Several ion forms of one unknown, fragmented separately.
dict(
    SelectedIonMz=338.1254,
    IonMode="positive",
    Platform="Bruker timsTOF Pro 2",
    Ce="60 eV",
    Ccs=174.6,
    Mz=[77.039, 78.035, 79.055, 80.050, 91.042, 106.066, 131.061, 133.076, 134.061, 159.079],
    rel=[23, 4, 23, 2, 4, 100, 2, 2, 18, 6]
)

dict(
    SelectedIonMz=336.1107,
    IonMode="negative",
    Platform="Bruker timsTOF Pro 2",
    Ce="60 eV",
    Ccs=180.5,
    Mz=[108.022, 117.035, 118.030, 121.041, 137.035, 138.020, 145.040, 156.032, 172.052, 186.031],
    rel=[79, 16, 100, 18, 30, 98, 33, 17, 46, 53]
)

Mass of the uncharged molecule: 337.1181 from 338.1254 as [M+H]+; 337.1180 from 336.1107 as [M-H]-.
Suggest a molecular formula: C17H15N5O3
Assigned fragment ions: from the [M-H]- precursor, 186.031 C9H4N3O2-; 172.052 C9H6N3O-; 118.030 C7H4NO-; 117.035 C8H5O-; 108.022 C4H2N3O-
Give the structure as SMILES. Cc1ccc(C(=O)Nc2ccnn2-c2ccc([N+](=O)[O-])cc2)c(C)n1
